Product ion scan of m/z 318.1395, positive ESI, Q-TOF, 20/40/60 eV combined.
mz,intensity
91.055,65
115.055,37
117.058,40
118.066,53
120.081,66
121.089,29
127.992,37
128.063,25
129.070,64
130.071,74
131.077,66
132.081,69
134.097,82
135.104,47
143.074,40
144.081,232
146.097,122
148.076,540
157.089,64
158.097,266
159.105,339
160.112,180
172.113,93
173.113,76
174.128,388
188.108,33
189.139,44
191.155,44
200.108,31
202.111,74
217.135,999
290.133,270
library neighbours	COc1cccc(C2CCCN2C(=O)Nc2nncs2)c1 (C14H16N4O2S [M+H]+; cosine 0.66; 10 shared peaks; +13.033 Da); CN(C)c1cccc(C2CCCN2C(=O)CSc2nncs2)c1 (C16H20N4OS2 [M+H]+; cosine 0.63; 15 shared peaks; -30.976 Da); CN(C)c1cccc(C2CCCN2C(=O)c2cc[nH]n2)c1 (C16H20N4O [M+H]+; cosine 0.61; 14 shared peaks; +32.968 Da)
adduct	[M+H]+
neutral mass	317.1310
formula	C15H19N5OS
fragments	217.135 C13H17N2O+; 174.128 C12H16N+; 172.113 C12H14N+; 160.112 C11H14N+; 159.105 C11H13N+; 158.097 C11H12N+; 146.097 C10H12N+; 144.081 C10H10N+
diagnostic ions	91.055 = benzyl/tropylium
name	2-[3-(dimethylamino)phenyl]-N-(1,2,3-thiadiazol-5-yl)pyrrolidine-1-carboxamide
smiles	CN(C)c1cccc(C2CCCN2C(=O)Nc2cnns2)c1
